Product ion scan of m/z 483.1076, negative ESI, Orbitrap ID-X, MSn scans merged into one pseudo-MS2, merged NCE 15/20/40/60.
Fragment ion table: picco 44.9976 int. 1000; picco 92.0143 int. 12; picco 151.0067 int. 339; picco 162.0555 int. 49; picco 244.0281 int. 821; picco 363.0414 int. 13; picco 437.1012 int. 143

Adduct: [M+HCOO]-
Neutral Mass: 438.1095
Candidate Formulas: C22H19ClN4O4 (-0.2 ppm), C11H21ClF6N4O5 (-2.4 ppm), C14H16FN10O4P (+3.7 ppm), C28H22OS2 (-4.1 ppm); 147 CHNOPSFCl formulas within 5 ppm
Formula: C22H19ClN4O4
Fragments: 437.1012 C22H18ClN4O4-, 244.0281 C12H7ClN3O-, 162.0555 C9H8NO2-
Groups: amide; methoxy; aniline nitrogen; benzene ring; pyridine; aryl chloride
Smiles: COc1cc(CNc2ccc(Cl)c(-c3nc4ncccc4o3)c2)ccc1OCC(N)=O
